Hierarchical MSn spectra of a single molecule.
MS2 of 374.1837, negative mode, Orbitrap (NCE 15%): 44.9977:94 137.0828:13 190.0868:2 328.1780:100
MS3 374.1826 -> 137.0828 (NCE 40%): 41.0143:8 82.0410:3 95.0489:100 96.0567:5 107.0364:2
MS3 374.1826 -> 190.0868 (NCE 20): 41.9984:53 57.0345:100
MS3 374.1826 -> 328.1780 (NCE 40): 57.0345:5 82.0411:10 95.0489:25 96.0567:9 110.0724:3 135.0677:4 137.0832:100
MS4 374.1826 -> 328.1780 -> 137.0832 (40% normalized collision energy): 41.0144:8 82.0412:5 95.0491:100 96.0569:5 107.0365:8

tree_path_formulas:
C18H24N5O4- -(C12H15NO4)-> C6H9N4-
C18H24N5O4- -(C7H12N4O2)-> C11H12NO2-
C18H24N5O4- -(CH2O2)-> C17H22N5O2- -(C11H13NO2)-> C6H9N4-
adduct: [M+HCOO]-
formula: C17H23N5O2
smiles: Cc1nc2n(n1)CCN(C(=O)NCc1ccc(C(C)(C)O)cc1)C2
